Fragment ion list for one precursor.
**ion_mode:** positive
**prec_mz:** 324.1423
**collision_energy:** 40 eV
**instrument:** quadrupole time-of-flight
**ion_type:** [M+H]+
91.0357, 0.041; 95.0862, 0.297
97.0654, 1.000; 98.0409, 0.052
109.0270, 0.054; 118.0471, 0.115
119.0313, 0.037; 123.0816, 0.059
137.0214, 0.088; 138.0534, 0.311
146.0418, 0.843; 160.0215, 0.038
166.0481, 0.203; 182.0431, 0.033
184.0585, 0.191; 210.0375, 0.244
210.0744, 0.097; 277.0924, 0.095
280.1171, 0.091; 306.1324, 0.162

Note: [M+H]+ assumed; M = 324.1423 - 1.0073 = 323.1350 Da.
How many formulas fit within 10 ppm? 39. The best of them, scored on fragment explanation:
C14H20F3NO4 +1.8 ppm, 90%
C10H19F2N7OS +3.2 ppm, 81%
C17H19F2NO3 +5.3 ppm, 71%
C12H17F4N5O -5.9 ppm, 73%
C12H20ClF2N5O +8.0 ppm, 77%
Taking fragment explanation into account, C14H20F3NO4 ranks highest (+1.8 ppm; RDBE 4).
So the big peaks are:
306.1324 C14H19F3NO3+, loss of water (H2O)
210.0744 C8H11F3NO2+, loss of C6H10O2
210.0375 C7H7F3NO3+, loss of C7H14O
184.0585 C6H9F3NO2+, loss of C8H12O2
166.0481 C6H7F3NO+, loss of C8H14O3
138.0534 C5H7F3N+, loss of C9H14O4
118.0471 C5H6F2N+, loss of C9H15FO4
97.0654 C6H9O+, loss of C8H12F3NO3
95.0862 C7H11+, loss of C7H10F3NO4
Annotation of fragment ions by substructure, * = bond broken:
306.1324 *C(=O)C1(C(F)(F)F)CCN(C(=O)C2C(C)OC(C)C2C)C1
210.0375 *C(=O)N1CCC(C(=O)O)(C(F)(F)F)C1
184.0585 *N1CCC(C(=O)O)(C(F)(F)F)C1
138.0534 *N1CCC(*)(C(F)(F)F)C1
It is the C14H20F3NO4 compound drawn as FC(F)(F)C1(C(=O)O)CCN(C(=O)C2C(C)OC(C)C2C)C1.
